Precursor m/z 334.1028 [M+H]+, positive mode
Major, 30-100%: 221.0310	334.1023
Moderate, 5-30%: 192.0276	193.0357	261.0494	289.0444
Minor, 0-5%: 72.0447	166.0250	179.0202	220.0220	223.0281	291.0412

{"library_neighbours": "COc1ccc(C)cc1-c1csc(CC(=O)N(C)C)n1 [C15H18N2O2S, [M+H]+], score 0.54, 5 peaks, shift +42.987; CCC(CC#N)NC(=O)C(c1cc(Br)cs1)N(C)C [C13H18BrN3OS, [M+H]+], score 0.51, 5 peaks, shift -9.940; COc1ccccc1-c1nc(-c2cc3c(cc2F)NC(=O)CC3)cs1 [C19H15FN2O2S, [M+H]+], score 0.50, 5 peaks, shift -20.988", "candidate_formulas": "C16H16FN3O2S (+2.4 ppm), C11H14F3N7S (-8.5 ppm), C10H17Cl2N9 (-8.6 ppm); 73 CHNOPSFCl formulas within 10 ppm", "formula": "C16H16FN3O2S", "fragments": "289.0444 C14H10FN2O2S+, 261.0494 C13H10FN2OS+, 221.0310 C11H8FNOS+, 193.0357 C10H8FNS+, 192.0276 C10H7FNS+, 72.0447 C3H6NO+", "neutral_losses": "C2H7N (dimethylamine or ethylamine) to 289.0444", "groups": "amide, lactam, benzene ring, thiazole, aryl fluoride", "smiles": "C(C(=O)N(C)C)c1nc(-c2cc3c(cc2F)NC(=O)CC3)cs1", "instrument": "Bruker timsTOF Pro 2", "collision_energy": "stepped 20/40/60 eV", "ccs": "179.3"}
